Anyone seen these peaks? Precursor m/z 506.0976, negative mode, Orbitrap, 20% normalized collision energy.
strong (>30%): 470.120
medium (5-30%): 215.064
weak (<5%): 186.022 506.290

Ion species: [M+Cl]-
Anyone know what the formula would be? C23H25N3O4S2
Structural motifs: amide; methoxy; aniline nitrogen; sulfonamide; benzene ring
What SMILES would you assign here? COc1ccc(S(=O)(=O)NCCCC(=O)Nc2ccc(Sc3ccc(N)cc3)cc2)cc1
Name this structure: BI-6C9
